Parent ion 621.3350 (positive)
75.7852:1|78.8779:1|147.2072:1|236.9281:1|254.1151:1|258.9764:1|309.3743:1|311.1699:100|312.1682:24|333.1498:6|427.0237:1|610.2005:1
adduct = [2M+H]+
formula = C14H22N4O4
instrument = Bruker timsTOF Pro 2
collision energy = 20 eV
ccs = 236.8
